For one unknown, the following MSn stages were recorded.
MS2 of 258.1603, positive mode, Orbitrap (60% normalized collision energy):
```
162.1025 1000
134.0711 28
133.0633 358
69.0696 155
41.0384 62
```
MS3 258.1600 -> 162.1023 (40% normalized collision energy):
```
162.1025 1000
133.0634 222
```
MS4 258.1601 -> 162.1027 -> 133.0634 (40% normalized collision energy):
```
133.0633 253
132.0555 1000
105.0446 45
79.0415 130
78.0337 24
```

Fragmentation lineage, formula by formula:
C15H20N3O+ -(C6H8O)-> C9H12N3+ -(C2H5)-> C7H7N3+
{"adduct": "[M+H]+", "formula": "C15H19N3O", "smiles": "CC(C(=O)N1c2ccncc2N2CCC1C2)C1CC1"}
